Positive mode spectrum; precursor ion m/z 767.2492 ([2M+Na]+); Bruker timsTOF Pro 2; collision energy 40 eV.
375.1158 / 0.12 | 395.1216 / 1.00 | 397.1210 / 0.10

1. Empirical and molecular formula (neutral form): C17H22F2N2O3S
